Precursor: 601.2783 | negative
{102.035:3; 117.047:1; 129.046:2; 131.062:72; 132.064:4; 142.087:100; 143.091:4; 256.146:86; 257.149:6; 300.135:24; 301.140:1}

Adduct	[2M-H]-
Formula	C16H19N3O3
Fragments	256.146 C15H18N3O-; 142.087 C7H12NO2-; 131.062 C8H7N2-
Smiles	CC1C(C(=O)O)CCCN1C(=O)Cn1ncc2ccccc21
Instrument	Bruker timsTOF Pro 2
Collision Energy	60 eV
Ccs	241.6
